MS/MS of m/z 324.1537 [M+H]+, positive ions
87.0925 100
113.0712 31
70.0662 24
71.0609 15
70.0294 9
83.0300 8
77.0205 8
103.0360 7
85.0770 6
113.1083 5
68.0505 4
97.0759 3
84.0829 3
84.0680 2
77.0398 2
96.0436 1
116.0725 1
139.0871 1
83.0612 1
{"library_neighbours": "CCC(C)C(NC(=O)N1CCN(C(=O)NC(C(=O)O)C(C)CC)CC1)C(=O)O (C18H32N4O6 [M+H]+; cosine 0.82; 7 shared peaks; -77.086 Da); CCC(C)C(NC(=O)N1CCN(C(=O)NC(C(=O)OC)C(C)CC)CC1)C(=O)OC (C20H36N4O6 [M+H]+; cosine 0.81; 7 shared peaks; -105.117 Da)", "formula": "C13H20F3N3O3", "fragments": "113.0712 C5H9N2O+; 87.0925 C4H11N2+; 70.0662 C4H8N+", "groups": "amide; alcohol; urea; piperazine; trifluoromethyl", "smiles": "N(C(=O)N1CCN(C(=O)C(C)O)CC1)C(C1CC1)C(F)(F)F", "instrument": "Bruker timsTOF Pro 2", "collision_energy": "60 eV", "ccs": "168.9"}
